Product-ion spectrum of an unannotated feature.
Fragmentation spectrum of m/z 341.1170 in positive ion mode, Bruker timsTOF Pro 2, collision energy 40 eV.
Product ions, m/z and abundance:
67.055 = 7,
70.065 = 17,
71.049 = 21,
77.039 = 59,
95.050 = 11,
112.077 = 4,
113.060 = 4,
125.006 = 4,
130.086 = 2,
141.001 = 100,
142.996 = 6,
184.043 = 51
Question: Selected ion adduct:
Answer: [M+H]+
Question: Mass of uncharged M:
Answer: 340.1093
Question: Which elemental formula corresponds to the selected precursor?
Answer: C15H21N2O5S+
Question: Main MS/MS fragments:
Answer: 184.043 C8H10NO2S+; 141.001 C6H5O2S+; 112.077 C6H10NO+; 95.050 C6H7O+; 77.039 C6H5+; 71.049 C4H7O+; 70.065 C4H8N+; 67.055 C5H7+
Question: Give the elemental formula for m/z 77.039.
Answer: C6H5+
Question: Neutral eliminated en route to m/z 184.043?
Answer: C7H11NO3
Question: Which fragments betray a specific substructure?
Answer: 77.039 = phenyl
Question: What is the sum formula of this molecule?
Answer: C15H20N2O5S
Question: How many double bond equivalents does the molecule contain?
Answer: 7
Question: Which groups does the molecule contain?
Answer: carboxylic acid; amide; sulfonamide; benzene ring
Question: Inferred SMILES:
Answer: CC(NS(=O)(=O)c1ccccc1)C(=O)NC(CC(=O)O)C1CC1
